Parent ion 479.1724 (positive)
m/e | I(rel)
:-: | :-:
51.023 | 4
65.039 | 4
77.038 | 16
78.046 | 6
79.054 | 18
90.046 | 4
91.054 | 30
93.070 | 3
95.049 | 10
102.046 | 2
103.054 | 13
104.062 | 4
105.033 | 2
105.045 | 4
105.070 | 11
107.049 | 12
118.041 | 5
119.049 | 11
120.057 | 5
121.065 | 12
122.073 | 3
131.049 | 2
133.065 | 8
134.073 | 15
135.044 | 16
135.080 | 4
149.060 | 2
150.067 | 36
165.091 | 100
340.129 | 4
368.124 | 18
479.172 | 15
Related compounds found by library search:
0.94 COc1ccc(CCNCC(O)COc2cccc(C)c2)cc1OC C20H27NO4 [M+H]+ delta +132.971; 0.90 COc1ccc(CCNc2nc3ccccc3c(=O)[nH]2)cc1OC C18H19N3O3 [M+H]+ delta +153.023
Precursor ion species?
[M+H]+
Exact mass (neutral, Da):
478.1652
What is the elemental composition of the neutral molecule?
C25H23FN4O5
Annotate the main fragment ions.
368.124 C19H18N3O5+, 165.091 C10H13O2+, 91.054 C7H7+
Diagnostic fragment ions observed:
121.065 = methoxybenzyl, 107.049 = hydroxybenzyl, 91.054 = benzyl/tropylium, 77.038 = phenyl
What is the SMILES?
COc1ccc(CCn2c(=O)c3ncccc3n(CC(=O)Nc3ccc(F)cc3)c2=O)cc1OC
Instrument:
Orbitrap ID-X, MSn scans merged into one pseudo-MS2
Which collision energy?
merged NCE 20/30/40/60
